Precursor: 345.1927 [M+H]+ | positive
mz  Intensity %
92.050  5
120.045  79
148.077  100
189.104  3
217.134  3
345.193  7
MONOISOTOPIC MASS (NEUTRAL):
344.1848
Top-ranked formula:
C18H24N4O3
Q: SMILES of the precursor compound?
CCn1cc(OC2COCC2NC(=O)c2cc[nH]c2C2CCC2)cn1
Instrument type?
Bruker timsTOF Pro 2
Which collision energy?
stepped 20/40/60 eV
CCS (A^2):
180.7
